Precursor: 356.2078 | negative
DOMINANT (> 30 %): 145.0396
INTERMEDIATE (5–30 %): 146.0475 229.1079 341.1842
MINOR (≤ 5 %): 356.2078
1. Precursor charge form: [M-H]-
2. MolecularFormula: C19H27N5O2
3. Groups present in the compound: amide; methoxy; tertiary amine; benzene ring; piperazine; pyrrolidine; imidazole
4. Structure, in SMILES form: COc1ccc2nc(CN3CCN(CC(=O)N4CCCC4)CC3)[nH]c2c1
5. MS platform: Orbitrap ID-X
6. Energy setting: 45% (normalized)
